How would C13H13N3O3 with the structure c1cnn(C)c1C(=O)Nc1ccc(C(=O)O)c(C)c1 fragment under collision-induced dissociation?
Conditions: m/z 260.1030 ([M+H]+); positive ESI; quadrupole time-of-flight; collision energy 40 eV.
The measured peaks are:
strong (>30%): 83.061 [C4H7N2+] 109.040 [C5H5N2O+] 135.044 [C8H7O2+]
medium (5-30%): 77.039 [C6H5+] 79.055 [C6H7+] 91.054 [C7H7+] 122.061 [C7H8NO+] 150.056 [C8H8NO2+]
Collision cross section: 167.6
